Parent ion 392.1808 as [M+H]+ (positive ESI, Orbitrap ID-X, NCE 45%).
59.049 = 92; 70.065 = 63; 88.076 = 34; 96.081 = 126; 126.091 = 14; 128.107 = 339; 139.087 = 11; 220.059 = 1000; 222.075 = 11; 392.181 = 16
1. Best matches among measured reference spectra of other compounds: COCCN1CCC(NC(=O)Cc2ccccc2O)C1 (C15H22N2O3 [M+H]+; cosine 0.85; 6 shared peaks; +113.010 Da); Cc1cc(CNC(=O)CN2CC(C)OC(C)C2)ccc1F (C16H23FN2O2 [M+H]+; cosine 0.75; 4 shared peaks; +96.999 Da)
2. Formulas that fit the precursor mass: C20H26FN3O2S (+1.4 ppm), C17H27F2N3O3S (-1.5 ppm), C19H25N3O6 (-2.1 ppm), C14H28F3N3O4S (-4.4 ppm); 47 CHNOPSFCl formulas within 5 ppm
3. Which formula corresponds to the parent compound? C20H26FN3O2S
4. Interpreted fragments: 220.059 C12H11FNS+, 128.107 C7H14NO+, 96.081 C6H10N+, 88.076 C4H10NO+, 70.065 C4H8N+, 59.049 C3H7O+
5. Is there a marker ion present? 70.065 = pyrrolinium (proline/pyrrolidine immonium)
6. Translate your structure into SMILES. COCCN1CCC(NC(=O)C(C)(C)c2csc(-c3ccccc3F)n2)C1
